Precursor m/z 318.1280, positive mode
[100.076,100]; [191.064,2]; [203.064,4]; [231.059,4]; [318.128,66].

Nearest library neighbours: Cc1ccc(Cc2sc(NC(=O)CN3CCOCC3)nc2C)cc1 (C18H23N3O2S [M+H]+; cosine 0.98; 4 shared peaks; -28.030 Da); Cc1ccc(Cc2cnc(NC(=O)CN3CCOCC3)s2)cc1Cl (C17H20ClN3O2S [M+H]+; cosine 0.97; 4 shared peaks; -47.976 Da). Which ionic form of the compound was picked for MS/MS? [M+H]+. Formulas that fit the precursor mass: C10H25Cl2N5S (-0.2 ppm), C16H19N3O2S (+2.9 ppm), C9H16FN9OS (+7.8 ppm), C8H18ClF2N7O2 (+9.0 ppm); 50 CHNOPSFCl formulas within 10 ppm. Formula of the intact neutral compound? C16H19N3O2S. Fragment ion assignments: 231.059 C12H11N2OS+; 203.064 C11H11N2S+; 100.076 C5H10NO+. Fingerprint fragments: 100.076 = methylene-morpholinium. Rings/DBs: 9. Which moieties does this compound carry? amide, tertiary amine, benzene ring, morpholine, thiazole. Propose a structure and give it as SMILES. Cc1nc(NC(=O)CN2CCOCC2)sc1-c1ccccc1. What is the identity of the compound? N-(4-methyl-5-phenyl-1,3-thiazol-2-yl)-2-(morpholin-4-yl)acetamide. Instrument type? Bruker timsTOF Pro 2. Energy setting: 20 eV. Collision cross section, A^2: 179.5.
